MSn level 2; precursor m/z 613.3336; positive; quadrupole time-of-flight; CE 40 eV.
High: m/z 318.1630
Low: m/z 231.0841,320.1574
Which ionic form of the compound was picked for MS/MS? [2M+Na]+. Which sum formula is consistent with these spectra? C15H25N3OS. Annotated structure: C1CN(C(=O)CCCc2nc(C)cs2)CCC1N(C)C.
